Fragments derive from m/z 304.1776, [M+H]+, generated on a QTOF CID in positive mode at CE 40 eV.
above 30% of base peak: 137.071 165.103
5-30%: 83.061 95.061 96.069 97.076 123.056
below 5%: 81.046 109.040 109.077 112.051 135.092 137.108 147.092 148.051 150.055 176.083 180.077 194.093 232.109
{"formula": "C15H21N5O2", "smiles": "CCOc1cc(NC2CCCOC2c2nccn2C)ncn1"}
